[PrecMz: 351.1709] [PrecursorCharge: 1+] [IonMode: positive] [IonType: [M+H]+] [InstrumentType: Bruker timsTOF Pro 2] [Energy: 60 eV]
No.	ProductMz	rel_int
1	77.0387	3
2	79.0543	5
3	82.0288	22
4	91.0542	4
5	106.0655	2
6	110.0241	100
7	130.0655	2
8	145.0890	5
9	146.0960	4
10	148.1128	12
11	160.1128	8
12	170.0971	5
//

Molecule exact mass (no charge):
350.1630
Formula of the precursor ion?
C21H23N2O3+
Main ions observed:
170.0971 C12H12N+; 160.1128 C11H14N+; 148.1128 C10H14N+; 146.0960 C10H12N+; 145.0890 C10H11N+; 110.0241 C5H4NO2+; 82.0288 C4H4NO+; 79.0543 C6H7+
Which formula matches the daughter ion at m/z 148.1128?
C10H14N+
Which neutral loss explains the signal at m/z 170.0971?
C9H11NO3
List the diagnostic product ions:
91.0542 = benzyl/tropylium, 77.0387 = phenyl
Which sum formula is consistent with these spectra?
C21H22N2O3
RDBE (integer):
12
What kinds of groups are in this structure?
amide; imide; benzene ring
Annotation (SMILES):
O=C(CN1C(=O)C2C3C=CC(C3)C2C1=O)Nc1cccc2c1CCCC2
